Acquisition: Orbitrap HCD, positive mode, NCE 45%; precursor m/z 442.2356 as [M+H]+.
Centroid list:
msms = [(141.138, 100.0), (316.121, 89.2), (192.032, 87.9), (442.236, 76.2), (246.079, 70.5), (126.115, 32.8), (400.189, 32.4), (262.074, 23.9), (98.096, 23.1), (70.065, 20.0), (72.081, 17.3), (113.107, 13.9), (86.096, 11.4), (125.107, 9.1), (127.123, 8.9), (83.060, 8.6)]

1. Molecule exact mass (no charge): 441.2295
2. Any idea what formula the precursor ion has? C24H33ClN5O+
3. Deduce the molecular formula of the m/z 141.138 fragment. C8H17N2+
4. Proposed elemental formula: C24H32ClN5O
5. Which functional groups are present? tertiary amine, benzene ring, piperidine, piperazine, pyrimidine, aryl chloride, alkyne
6. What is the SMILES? O(CC#CCN1CCN(C(C)C)CC1)C1CCN(c2ncnc3ccc(Cl)cc23)CC1
